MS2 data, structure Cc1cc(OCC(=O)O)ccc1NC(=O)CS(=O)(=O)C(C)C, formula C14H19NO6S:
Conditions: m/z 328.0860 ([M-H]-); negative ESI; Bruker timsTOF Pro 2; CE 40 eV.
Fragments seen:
- tall [above 30% of base peak]: 107.018	148.040
- medium [5-30%]: 63.963	78.987	121.053	147.012	162.056
- short [below 5%]: 120.045	147.032	270.081
CCS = 169.0
